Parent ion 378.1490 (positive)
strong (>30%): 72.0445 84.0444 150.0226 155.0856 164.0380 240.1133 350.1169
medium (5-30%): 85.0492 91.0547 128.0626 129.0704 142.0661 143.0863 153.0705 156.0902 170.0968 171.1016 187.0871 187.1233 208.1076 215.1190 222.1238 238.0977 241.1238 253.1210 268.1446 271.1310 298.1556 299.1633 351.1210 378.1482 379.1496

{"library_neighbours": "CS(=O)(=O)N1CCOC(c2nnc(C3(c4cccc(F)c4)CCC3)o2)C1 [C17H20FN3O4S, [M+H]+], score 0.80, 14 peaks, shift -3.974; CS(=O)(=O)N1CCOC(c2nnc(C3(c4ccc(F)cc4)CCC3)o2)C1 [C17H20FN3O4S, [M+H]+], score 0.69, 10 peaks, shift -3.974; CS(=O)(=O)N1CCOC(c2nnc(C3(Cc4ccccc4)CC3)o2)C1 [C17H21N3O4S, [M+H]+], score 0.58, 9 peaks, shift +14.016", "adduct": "[M+H]+", "candidate_formulas": "C14H26ClF2NO6 (+0.1 ppm), C18H23N3O4S (+2.1 ppm), C14H23N3O9 (-4.5 ppm), C18H20FN3O5 (+8.0 ppm); 99 CHNOPSFCl formulas within 10 ppm", "formula": "C18H23N3O4S", "diagnostic_ions": "91.0547 = benzyl/tropylium", "groups": "sulfonamide; benzene ring; morpholine", "smiles": "CS(=O)(=O)N1CCOC(c2nnc(C3(Cc4ccccc4)CCC3)o2)C1", "instrument": "Bruker timsTOF Pro 2", "collision_energy": "40 eV", "ccs": "181.1"}
